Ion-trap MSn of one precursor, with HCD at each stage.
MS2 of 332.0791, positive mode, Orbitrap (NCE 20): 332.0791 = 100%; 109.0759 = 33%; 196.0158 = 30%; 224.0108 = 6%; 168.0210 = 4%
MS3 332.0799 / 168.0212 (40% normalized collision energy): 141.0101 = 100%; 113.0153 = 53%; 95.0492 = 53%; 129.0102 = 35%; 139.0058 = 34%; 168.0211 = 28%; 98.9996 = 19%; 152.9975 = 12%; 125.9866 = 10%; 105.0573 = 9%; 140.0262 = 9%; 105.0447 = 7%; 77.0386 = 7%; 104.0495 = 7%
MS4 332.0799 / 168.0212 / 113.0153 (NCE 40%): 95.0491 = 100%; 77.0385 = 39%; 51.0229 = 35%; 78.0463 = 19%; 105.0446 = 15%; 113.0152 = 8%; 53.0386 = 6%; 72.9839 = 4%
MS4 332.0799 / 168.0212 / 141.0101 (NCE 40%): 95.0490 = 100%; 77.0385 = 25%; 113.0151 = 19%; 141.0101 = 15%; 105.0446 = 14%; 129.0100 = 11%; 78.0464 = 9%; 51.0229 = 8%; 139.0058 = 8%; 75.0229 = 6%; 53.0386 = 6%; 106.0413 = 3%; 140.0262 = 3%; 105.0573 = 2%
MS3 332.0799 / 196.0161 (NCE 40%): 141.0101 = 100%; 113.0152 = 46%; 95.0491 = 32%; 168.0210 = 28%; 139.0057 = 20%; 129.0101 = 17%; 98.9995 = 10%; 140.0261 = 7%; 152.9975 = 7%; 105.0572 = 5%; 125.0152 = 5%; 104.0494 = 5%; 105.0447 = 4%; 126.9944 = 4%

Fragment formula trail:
C16H15ClN3O3+, minus C8H8N2O2 gives C8H7ClNO+, minus C2HNO gives C6H6Cl+
C16H15ClN3O3+, minus C8H8N2O2 gives C8H7ClNO+, minus CHN gives C7H6ClO+
C16H15ClN3O3+, minus C7H8N2O gives C9H7ClNO2+
{"adduct": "[M+H]+", "formula": "C16H14ClN3O3", "smiles": "Cc1ccncc1NC(=O)CN1C(=O)COc2ccc(Cl)cc21"}
